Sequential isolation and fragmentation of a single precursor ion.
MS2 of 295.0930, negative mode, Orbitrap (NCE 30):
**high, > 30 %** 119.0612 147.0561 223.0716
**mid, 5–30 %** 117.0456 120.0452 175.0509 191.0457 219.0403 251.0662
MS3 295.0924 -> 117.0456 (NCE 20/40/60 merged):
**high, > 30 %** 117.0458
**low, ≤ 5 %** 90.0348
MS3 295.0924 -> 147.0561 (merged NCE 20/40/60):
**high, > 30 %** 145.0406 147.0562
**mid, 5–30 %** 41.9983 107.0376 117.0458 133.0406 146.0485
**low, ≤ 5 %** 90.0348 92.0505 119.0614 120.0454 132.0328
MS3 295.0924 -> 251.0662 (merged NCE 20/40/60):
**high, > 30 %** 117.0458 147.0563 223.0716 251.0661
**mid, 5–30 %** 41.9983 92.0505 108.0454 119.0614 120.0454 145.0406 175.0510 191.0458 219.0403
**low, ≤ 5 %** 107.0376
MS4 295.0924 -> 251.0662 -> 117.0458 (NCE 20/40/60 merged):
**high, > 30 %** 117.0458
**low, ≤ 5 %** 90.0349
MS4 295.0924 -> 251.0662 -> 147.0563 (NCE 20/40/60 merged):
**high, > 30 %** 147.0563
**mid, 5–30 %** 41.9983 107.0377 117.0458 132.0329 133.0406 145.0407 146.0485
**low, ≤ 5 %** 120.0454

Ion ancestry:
C13H15N2O6- -(C6H10O6)-> C7H5N2-
C13H15N2O6- -(C5H8O5)-> C8H7N2O-
C13H15N2O6- -(C2H4O)-> C11H11N2O5- -(C4H6O5)-> C7H5N2-
C13H15N2O6- -(C2H4O)-> C11H11N2O5- -(C3H4O4)-> C8H7N2O-
Which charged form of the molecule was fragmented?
[M-H]-
Provide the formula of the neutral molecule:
C13H16N2O6
Write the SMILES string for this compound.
COC(=O)C(NC(=O)c1cccc(NC=O)c1O)C(C)O
Proper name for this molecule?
N--Formylantimycic acid methyl ester
